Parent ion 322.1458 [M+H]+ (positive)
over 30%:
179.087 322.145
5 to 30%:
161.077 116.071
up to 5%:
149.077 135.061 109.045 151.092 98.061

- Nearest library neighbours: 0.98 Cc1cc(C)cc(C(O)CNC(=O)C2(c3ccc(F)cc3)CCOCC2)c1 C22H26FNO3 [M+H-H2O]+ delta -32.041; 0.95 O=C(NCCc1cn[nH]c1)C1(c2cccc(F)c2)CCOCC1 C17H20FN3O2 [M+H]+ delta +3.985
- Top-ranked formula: C17H20FNO4
- Major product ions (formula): 179.087 C11H12FO+; 161.077 C11H10F+; 116.071 C5H10NO2+
- SMILES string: C1(C(=O)O)CCN(C(=O)C2(c3cccc(F)c3)CCOCC2)C1
- Instrument: Bruker timsTOF Pro 2
- Which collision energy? 20 eV
- CCS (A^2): 166.3
